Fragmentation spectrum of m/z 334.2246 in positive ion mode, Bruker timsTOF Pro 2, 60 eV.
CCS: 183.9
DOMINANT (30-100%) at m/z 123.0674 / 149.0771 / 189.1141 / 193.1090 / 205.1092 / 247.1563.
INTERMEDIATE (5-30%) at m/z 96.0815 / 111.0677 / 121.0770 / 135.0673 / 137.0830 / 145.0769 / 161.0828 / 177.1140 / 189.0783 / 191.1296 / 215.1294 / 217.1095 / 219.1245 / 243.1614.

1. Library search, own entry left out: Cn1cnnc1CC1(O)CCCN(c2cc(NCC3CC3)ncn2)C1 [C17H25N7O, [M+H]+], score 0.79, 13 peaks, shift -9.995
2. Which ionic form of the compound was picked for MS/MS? [M+H]+
3. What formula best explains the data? C17H27N5O2
4. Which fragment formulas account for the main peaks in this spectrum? 247.1563 C13H19N4O+; 205.1092 C10H13N4O+; 193.1090 C9H13N4O+; 189.1141 C10H13N4+; 123.0674 C5H7N4+
5. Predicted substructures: amide, alcohol, piperidine, pyrimidine
6. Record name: 2-(1-{6-[(cyclopropylmethyl)amino]pyrimidin-4-yl}-3-hydroxypiperidin-3-yl)-N,N-dimethylacetamide
7. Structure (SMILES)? C1(CNc2cc(N3CCCC(O)(CC(=O)N(C)C)C3)ncn2)CC1
